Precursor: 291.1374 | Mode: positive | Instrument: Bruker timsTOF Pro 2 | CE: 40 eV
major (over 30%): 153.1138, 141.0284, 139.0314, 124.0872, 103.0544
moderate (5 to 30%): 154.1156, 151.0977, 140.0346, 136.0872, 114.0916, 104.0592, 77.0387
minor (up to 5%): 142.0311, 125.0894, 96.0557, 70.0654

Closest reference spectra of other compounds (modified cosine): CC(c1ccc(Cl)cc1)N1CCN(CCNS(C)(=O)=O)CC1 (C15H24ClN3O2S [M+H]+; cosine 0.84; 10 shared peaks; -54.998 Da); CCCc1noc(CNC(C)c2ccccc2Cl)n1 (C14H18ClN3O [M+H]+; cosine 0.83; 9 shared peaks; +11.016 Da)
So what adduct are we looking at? [M+H]+
Monoisotopic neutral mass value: 290.1298
Which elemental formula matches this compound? C15H19ClN4
SMILES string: CC(c1ccc(Cl)cc1)N1CCCC(c2nnc[nH]2)C1
What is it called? 1-[1-(4-chlorophenyl)ethyl]-3-(4H-1,2,4-triazol-3-yl)piperidine
